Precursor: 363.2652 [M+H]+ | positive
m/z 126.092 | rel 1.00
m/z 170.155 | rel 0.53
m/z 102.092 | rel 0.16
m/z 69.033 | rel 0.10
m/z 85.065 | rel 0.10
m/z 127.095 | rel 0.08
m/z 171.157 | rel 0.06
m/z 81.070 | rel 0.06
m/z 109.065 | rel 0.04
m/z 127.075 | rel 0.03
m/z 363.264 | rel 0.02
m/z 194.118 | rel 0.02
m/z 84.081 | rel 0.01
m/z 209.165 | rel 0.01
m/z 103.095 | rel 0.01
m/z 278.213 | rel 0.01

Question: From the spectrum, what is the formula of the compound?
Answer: C21H34N2O3
Question: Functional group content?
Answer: amide
Question: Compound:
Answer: N-cyclopentyl-4-cyclopropaneamido-N-[(oxolan-2-yl)methyl]cyclohexane-1-carboxamide
Question: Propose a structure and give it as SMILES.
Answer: O=C(NC1CCC(C(=O)N(CC2CCCO2)C2CCCC2)CC1)C1CC1
Question: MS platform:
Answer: Bruker timsTOF Pro 2
Question: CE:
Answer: 40 eV
Question: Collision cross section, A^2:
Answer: 192.7
